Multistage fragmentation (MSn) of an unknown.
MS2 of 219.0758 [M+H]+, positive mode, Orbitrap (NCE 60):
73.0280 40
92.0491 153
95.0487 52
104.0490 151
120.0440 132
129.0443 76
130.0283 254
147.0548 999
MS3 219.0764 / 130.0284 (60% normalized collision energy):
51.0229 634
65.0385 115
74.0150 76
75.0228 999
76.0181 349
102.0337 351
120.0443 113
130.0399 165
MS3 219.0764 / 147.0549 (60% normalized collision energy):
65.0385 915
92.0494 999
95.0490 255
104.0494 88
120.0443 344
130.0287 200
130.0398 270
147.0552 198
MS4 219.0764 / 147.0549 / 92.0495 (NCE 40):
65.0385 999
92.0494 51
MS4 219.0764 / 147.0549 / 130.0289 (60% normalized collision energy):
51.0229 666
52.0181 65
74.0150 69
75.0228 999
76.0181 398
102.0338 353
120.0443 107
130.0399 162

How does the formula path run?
C11H11N2O3+, minus C3H7NO2 gives C8H4NO+
C11H11N2O3+, minus C3H4O2 gives C8H7N2O+, minus C2HNO gives C6H6N+
C11H11N2O3+, minus C3H4O2 gives C8H7N2O+, minus H3N gives C8H4NO+
FORMULA	C11H10N2O3
CLASS	Organoheterocyclic compounds / Diazanaphthalenes
SMILES	O=C(O)CCn1cnc2ccccc2c1=O
